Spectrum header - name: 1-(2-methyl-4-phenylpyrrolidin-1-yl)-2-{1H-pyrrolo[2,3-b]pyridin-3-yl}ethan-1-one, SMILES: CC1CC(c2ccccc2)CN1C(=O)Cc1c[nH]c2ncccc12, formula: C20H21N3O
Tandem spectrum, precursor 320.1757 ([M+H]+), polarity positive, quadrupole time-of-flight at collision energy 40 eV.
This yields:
91.0543		3 C7H7+
104.0499		2 C7H6N+
117.0703		3 C9H9+
131.0610		100 C8H7N2+
133.0764		25 C8H9N2+
143.0864		3 C11H11+
145.1018		5 C11H13+
159.0560		34 C9H7N2O+
160.1128		34 C11H14N+
161.0713		4 C9H9N2O+
162.1281		5 C11H16N+
320.1763		24 C20H22N3O+
Ion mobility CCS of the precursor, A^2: 188.9
